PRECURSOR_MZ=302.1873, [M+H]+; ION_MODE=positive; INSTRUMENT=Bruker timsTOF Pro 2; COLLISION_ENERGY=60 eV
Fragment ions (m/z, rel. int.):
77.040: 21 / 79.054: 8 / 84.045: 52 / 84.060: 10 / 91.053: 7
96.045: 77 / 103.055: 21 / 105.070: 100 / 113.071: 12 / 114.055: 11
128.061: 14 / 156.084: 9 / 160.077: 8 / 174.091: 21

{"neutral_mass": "301.1790", "formula": "C17H23N3O2", "precursor_ion": "C17H24N3O2+", "diagnostic_ions": "77.040 = phenyl", "smiles": "Cc1cccc(C(C)(C)CNC(=O)NCc2cc(C)on2)c1"}
